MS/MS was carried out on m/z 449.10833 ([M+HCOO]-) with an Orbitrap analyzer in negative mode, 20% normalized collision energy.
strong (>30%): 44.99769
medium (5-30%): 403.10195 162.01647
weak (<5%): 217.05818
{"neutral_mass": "404.1096", "formula": "C19H15F3N4O3", "smiles": "FC(F)(F)c1cc(OC2CN(C(=O)Cn3cnc4ccccc4c3=O)C2)ccn1"}
